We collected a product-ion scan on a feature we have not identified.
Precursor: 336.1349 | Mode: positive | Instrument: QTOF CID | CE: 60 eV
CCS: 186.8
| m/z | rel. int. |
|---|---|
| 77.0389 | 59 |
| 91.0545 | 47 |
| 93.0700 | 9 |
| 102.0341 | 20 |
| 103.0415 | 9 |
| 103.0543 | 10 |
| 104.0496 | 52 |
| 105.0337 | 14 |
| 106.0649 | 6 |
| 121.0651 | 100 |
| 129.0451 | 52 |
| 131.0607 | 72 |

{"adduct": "[M+H]+", "neutral_mass": "335.1270", "precursor_ion": "C19H18N3O3+", "fragments": "131.0607 C8H7N2+, 121.0651 C8H9O+, 77.0389 C6H5+", "diagnostic_ions": "91.0545 = benzyl/tropylium; 77.0389 = phenyl", "formula": "C19H17N3O3", "rdbe": "13", "groups": "ester; amide; methoxy; benzene ring", "smiles": "COC(=O)CC(NC(=O)c1cnc2ccccc2n1)c1ccccc1", "name": "methyl 3-phenyl-3-[(quinoxalin-2-yl)formamido]propanoate"}
